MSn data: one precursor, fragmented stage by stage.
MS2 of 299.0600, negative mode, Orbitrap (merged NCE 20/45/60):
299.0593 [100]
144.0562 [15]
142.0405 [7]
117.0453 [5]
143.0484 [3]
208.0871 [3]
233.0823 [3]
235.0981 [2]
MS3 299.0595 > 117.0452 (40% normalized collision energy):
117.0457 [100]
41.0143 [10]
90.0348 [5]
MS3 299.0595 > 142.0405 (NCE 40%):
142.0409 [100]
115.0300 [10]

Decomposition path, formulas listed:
C14H11N4O2S- -(C6H7NO2S)-> C8H4N3-
adduct: [M-H]-
formula: C14H12N4O2S
class: Organoheterocyclic compounds > Diazanaphthalenes > Benzodiazines
smiles: c1cccc2nc(NS(=O)(=O)c3ccc(N)cc3)cnc12
name: sulfaquinoxaline
